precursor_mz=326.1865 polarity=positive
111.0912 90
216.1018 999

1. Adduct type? [M+H-H2O]+
2. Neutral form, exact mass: 343.1896
3. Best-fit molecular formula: C19H25N3O3
4. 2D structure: C1(c2cnn(CC)c2C)C(C(=O)OCC)=C(C)NC2=C1C(=O)CCC2
5. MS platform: Orbitrap ID-X
6. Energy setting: NCE 45
